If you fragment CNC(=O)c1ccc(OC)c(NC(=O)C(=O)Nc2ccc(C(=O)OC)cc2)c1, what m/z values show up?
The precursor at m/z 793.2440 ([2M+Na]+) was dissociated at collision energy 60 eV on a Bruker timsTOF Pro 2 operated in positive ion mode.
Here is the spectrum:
INTENSE, >30%: 355.0931
MODERATE, 5-30%: 124.0773,146.0215,150.0537,152.0714,181.0973
FAINT, <5%: 176.0253,207.0740,207.0784
Ion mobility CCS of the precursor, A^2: 286.1
